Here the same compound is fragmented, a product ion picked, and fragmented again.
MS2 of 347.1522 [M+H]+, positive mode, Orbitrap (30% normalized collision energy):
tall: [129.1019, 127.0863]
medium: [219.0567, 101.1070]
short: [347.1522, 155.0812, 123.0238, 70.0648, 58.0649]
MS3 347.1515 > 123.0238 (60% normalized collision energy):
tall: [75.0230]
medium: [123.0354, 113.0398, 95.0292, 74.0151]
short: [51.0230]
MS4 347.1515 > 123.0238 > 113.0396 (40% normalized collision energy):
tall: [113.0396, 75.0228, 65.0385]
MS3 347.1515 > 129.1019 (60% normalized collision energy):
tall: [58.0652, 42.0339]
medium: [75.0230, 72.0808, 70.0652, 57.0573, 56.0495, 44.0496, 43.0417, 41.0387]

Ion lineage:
C17H20FN4O3+ -(C11H7FN2O2)-> C6H13N2O+
formula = C17H19FN4O3
smiles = Cc1c(NC(=O)N2CC(=O)N(C)C(C)C2)noc1-c1ccccc1F
